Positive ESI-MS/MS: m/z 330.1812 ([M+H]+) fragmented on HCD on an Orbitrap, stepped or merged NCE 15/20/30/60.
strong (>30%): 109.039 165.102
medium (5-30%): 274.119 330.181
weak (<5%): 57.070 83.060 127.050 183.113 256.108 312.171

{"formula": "C18H23N3O3", "groups": "carboxylic acid; amide; benzene ring; pyrazole", "smiles": "Cc1c(C(=O)NCC(C(=O)O)c2ccccc2)cnn1C(C)(C)C", "name": "3-[(1-tert-butyl-5-methyl-1H-pyrazol-4-yl)formamido]-2-phenylpropanoic acid"}
